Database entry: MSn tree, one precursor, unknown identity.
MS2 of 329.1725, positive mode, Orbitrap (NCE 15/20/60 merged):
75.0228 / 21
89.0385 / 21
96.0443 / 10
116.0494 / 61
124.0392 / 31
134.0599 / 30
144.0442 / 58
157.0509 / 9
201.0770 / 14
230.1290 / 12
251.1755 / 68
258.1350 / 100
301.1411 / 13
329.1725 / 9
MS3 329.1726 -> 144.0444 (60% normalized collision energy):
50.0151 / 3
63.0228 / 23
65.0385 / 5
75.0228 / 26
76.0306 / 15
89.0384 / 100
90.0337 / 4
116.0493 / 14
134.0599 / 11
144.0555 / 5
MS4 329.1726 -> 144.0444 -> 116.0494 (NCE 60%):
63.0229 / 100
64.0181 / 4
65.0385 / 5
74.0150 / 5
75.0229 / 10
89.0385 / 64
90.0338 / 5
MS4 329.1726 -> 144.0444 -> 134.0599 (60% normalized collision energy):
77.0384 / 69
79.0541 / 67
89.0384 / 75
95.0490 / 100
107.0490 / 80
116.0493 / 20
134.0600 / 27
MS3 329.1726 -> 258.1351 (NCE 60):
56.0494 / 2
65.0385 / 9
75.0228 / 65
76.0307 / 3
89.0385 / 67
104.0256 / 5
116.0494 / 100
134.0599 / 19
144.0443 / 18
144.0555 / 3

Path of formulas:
C16H21N6O2+ -(C7H15N5O)-> C9H6NO+ -(CO)-> C8H6N+
C16H21N6O2+ -(C3H5NO)-> C13H16N5O+
{"adduct": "[M+H]+", "formula": "C16H20N6O2", "smiles": "CCNC(=O)N1CCN(C(=O)c2cccc(-n3ccnn3)c2)CC1"}
